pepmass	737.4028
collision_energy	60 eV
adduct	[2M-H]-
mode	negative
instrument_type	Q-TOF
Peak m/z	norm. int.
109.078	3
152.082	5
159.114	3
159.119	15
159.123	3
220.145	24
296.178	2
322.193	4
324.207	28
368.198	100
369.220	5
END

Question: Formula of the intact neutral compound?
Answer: C21H27N3O3
Question: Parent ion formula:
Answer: C42H53N6O6-
Question: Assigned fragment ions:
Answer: 368.198 C21H26N3O3-; 324.207 C20H26N3O-; 220.145 C12H18N3O-
Question: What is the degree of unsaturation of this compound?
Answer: 10
Question: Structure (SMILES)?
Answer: Cc1nn(C)c(C)c1C(=O)N1CCC(C(CC(=O)O)c2ccccc2)CC1
